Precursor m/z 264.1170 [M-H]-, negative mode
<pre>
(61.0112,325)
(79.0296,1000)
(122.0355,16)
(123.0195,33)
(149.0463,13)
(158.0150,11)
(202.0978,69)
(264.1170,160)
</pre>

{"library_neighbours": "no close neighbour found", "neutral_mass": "265.1249", "formula": "C13H19N3OS", "groups": "amide, thioether, pyrimidine", "smiles": "CCSC1CCCC(NC(=O)c2cncnc2)C1", "instrument": "Orbitrap ID-X", "collision_energy": "NCE 30%"}
